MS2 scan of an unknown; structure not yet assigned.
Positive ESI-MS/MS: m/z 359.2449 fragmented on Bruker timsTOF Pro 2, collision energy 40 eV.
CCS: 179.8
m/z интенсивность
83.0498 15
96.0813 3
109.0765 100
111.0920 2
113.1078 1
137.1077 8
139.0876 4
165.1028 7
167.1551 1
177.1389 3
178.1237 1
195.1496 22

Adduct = [M+H]+
Neutral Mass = 358.2369
Precursor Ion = C20H31N4O2+
Formula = C20H30N4O2
Groups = amide; piperazine; pyrrolidine; pyrazole
Smiles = Cc1n[nH]c(C)c1CC(C)C(=O)N1C2CCC1CN(C(=O)C1(C)CC1)C2
